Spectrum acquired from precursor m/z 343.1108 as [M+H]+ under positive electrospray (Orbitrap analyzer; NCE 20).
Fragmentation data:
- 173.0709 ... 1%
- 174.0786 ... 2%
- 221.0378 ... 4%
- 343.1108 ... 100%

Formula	C18H18N2O3S
Smiles	Cc1cccc(CS(=O)(=O)NCc2ccc(-c3ccco3)nc2)c1
